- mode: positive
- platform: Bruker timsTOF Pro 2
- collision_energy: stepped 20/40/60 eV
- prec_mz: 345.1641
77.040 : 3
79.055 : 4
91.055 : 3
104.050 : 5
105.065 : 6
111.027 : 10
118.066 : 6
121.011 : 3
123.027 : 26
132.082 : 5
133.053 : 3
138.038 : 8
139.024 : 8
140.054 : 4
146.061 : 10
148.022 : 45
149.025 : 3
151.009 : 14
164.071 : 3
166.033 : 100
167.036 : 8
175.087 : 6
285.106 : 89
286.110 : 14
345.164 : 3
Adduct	[M+H]+
Formula	C19H24N2O2S
Fragments	285.106 C16H17N2OS+, 166.033 C8H8NOS+, 151.009 C7H5NOS+, 148.022 C8H6NS+, 123.027 C7H7S+
Smiles	CC(C)OCc1ccccc1CNC(=O)N1CCc2sccc2C1
Name	N-({2-[(propan-2-yloxy)methyl]phenyl}methyl)-4H,5H,6H,7H-thieno[3,2-c]pyridine-5-carboxamide
